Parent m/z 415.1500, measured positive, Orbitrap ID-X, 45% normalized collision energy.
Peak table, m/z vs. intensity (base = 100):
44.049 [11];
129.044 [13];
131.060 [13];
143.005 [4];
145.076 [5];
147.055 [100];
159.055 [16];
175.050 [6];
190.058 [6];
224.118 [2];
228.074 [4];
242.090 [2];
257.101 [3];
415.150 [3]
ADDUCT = [M+H]+
FORMULA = C20H17F3N6O
PRECURSOR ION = C20H18F3N6O+
SMILES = O=C(c1cnc2ccccc2n1)N1CC2CN(c3nccc(C(F)(F)F)n3)CC2C1
